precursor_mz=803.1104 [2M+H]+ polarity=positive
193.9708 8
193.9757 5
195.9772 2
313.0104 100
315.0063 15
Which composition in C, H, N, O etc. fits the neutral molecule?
C18H15N3O4S2
Instrument:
Bruker timsTOF Pro 2
Which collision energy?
60 eV
Collision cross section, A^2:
282.1
